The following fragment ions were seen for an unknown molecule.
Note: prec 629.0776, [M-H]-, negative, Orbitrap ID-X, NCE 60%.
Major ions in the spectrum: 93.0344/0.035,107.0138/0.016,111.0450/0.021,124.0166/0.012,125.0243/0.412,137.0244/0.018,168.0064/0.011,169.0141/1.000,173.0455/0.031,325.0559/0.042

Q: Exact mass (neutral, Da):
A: 630.0857
Q: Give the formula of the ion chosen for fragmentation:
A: C28H21O17-
Q: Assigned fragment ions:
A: 325.0559 C14H13O9-, 173.0455 C7H9O5-, 169.0141 C7H5O5-, 125.0243 C6H5O3-, 93.0344 C6H5O-
Q: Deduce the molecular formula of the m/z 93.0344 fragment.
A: C6H5O-
Q: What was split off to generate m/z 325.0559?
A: C14H8O8
Q: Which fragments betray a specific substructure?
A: 169.0141 = gallate
Q: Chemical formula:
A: C28H22O17
Q: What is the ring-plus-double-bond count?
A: 18
Q: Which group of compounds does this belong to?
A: Depsides and depsidones
Q: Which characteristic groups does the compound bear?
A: carboxylic acid, ester, phenol, alcohol, benzene ring
Q: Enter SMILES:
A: O=C(O)C1=CC(O)C(O)C(OC(=O)c2cc(O)c(O)c(OC(=O)c3cc(O)c(O)c(OC(=O)c4cc(O)c(O)c(O)c4)c3)c2)C1
